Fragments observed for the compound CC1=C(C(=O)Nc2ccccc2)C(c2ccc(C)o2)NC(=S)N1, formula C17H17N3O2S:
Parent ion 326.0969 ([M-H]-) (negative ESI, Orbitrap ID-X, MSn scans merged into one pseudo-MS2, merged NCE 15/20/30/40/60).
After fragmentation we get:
57.9754 (880), 64.0192 (67), 81.0346 (36), 88.0193 (72), 89.0271 (36), 90.0349 (128), 92.0505 (58), 112.0101 (55), 132.0455 (675), 143.0615 (168), 148.0765 (34), 173.0719 (847), 207.0596 (170), 226.0871 (50), 233.0389 (33), 244.0550 (46), 267.1137 (41), 268.0549 (999), 292.1094 (155), 326.0977 (265)
